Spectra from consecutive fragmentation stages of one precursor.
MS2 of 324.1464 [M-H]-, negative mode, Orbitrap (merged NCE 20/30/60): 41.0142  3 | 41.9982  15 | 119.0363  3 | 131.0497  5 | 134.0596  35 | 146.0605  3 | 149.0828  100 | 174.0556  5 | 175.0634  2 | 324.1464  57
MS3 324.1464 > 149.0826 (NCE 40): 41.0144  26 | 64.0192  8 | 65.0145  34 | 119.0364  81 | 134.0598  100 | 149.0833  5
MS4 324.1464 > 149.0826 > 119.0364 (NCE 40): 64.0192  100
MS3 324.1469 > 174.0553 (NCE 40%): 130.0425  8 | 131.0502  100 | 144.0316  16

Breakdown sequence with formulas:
C17H18N5O2- -(C10H9NO2)-> C7H9N4- -(C2H6)-> C5H3N4-
C17H18N5O2- -(C7H10N4)-> C10H8NO2-
1. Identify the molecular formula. C17H19N5O2
2. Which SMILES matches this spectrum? CCc1nn(C)c2n[nH]c(NC(=O)C3CCc4cccc(O)c43)c12
3. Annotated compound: N-{4-ethyl-6-methyl-1H,6H-[1,2]diazolo[3,4-c]pyrazol-3-yl}-7-hydroxy-2,3-dihydro-1H-indene-1-carboxamide
